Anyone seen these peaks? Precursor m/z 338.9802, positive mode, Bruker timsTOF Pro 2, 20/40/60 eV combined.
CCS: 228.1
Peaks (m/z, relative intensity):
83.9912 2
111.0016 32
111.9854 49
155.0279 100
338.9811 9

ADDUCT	[M+H]+
FORMULA	C13H11BrN2O2S
SMILES	O=C(c1cscn1)N1CCOc2ccc(Br)cc2C1
NAME	7-bromo-4-(1,3-thiazole-4-carbonyl)-2,3,4,5-tetrahydro-1,4-benzoxazepine
